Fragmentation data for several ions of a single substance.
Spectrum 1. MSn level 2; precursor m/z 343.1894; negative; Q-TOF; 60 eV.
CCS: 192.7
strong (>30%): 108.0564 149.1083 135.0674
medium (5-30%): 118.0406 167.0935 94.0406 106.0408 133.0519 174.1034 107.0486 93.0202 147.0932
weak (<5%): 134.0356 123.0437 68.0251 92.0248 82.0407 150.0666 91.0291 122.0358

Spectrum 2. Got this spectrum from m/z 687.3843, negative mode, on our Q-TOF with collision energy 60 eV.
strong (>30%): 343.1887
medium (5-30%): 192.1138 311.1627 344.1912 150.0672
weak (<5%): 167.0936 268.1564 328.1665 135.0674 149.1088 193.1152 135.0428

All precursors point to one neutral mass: 344.1967 from 343.1894 as [M-H]-, 344.1958 from 687.3843 as [2M-H]-.
Provide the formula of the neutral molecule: C17H24N6O2. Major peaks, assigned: from the [2M-H]- precursor, 343.1887 C17H23N6O2-; 311.1627 C16H19N6O-; 192.1138 C10H14N3O-; 167.0936 C7H11N4O-; 150.0672 C7H8N3O-. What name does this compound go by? 5-[(2S,4R)-1-(3-cyclohexyl-1H-pyrazole-5-carbonyl)-4-methoxypyrrolidin-2-yl]-1H-1,2,4-triazole. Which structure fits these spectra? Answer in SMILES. COC1CC(c2ncn[nH]2)N(C(=O)c2cc(C3CCCCC3)n[nH]2)C1.
